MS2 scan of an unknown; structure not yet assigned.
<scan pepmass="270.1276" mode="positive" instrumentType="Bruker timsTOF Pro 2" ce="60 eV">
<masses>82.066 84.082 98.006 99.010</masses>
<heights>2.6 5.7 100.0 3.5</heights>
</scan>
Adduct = [M+H]+
Formula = C12H19N3O2S
Smiles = CCOCC1CCN(C(=O)NCc2nccs2)C1
Name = 3-(ethoxymethyl)-N-[(1,3-thiazol-2-yl)methyl]pyrrolidine-1-carboxamide
